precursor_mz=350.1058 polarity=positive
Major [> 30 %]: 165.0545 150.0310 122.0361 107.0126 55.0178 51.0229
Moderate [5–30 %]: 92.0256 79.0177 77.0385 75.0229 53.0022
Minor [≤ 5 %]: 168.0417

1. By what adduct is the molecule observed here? [M+H]+
2. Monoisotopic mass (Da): 349.0984
3. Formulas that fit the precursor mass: C13H15F4N5S (+0.3 ppm), C17H19NO5S (+0.4 ppm), C20H16ClN3O (+1.0 ppm), C12H26Cl2NO4P (+2.5 ppm), C9H19Cl2F2N7O (-3.1 ppm); 44 CHNOPSFCl formulas within 5 ppm
4. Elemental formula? C17H19NO5S
5. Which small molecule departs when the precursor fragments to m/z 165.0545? C8H11NO2S
6. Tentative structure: CCOC(=O)c1sc(NC(=O)c2c(OC)cccc2OC)cc1C
7. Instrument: Orbitrap ID-X, MSn scans merged into one pseudo-MS2
8. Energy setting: stepped or merged NCE 20/30/40/60
